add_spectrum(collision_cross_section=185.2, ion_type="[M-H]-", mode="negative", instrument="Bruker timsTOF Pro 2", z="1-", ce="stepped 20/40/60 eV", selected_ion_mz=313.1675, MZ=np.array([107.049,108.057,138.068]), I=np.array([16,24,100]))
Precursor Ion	C17H21N4O2-
Formula	C17H22N4O2
Groups	methoxy, urea, benzene ring, pyrimidine
Smiles	COCc1cc(NC(=O)NC(C)CCc2ccccc2)ncn1
